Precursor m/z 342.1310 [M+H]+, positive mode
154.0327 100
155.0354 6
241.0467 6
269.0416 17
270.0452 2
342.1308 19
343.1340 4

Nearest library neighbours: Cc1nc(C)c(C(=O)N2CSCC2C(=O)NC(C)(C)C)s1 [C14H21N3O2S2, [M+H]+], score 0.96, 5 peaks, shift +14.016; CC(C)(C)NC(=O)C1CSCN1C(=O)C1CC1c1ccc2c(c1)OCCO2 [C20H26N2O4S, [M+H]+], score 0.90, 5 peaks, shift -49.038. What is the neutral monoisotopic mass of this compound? 341.1232. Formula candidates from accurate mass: C15H23N3O2S2 (+1.6 ppm), C9H21Cl2N9O (-2.6 ppm), C13H20N5O4P (-4.6 ppm), C12H21F2N3O4S (+4.8 ppm); 61 CHNOPSFCl formulas within 10 ppm. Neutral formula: C15H23N3O2S2. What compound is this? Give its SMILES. CCc1nc(C)c(C(=O)N2CSCC2C(=O)NC(C)CC)s1. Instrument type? Bruker timsTOF Pro 2. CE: 20 eV. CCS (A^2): 182.2.
